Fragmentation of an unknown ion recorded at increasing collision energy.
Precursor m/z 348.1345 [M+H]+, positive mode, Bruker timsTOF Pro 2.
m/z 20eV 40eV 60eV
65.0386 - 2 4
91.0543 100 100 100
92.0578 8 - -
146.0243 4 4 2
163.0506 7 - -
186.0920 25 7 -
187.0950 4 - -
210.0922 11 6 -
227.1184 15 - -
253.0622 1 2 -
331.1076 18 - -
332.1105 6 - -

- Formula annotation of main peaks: 331.1076 C20H15N2O3+, 186.0920 C12H12NO+, 91.0543 C7H7+
- Deduce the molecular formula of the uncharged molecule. C20H17N3O3
- Output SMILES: NC(=O)c1ccccc1NC(=O)c1ccc(OCc2ccccc2)nc1
- Name: 6-(benzyloxy)-N-(2-carbamoylphenyl)pyridine-3-carboxamide
